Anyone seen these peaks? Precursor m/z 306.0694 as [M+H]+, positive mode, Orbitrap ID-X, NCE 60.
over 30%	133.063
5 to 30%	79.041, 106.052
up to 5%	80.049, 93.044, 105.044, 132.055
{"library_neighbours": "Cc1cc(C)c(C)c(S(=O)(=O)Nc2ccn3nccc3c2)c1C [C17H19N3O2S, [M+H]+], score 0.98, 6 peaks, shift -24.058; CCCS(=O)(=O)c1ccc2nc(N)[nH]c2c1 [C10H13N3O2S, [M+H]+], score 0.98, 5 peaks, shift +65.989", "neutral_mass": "305.0634", "formula": "C14H12FN3O2S", "fragments": "133.063 C7H7N3+", "smiles": "c1cc(S(=O)(=O)Nc2ccn3nccc3c2)c(C)cc1F"}
